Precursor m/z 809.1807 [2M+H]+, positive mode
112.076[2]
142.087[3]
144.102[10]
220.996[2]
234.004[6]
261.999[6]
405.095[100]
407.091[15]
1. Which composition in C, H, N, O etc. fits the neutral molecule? C19H20N2O4S2
2. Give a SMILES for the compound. COC(=O)C1CCN(C(=O)COc2cc3sc(C)nc3c3sccc23)CC1
3. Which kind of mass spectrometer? Bruker timsTOF Pro 2
4. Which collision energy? stepped 20/40/60 eV
5. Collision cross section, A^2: 275.8
